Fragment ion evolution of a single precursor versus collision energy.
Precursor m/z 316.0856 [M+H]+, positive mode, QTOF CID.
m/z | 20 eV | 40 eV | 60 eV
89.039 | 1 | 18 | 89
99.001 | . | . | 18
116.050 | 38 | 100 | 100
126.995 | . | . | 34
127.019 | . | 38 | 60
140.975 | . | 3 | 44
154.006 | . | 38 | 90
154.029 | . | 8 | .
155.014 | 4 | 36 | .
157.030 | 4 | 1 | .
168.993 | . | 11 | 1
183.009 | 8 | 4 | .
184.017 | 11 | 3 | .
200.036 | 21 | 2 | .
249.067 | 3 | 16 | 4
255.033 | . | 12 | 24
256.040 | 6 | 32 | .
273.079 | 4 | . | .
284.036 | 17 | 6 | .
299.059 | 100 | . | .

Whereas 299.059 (C16H12ClN2O2+) is the most intense fragment under gentle conditions, 116.050 (C8H6N+) prevails under harsh ones.
Q: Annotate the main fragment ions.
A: 299.059 C16H12ClN2O2+; 284.036 C15H9ClN2O2+; 256.040 C14H9ClN2O+; 255.033 C14H8ClN2O+; 200.036 C8H9ClN2O2+; 184.017 C8H7ClNO2+; 168.993 C7H4ClNO2+; 154.006 C7H5ClNO+
Q: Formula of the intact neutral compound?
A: C16H14ClN3O2
Q: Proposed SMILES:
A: COc1c(NCc2cccc(C#N)c2)cc(Cl)cc1C(N)=O
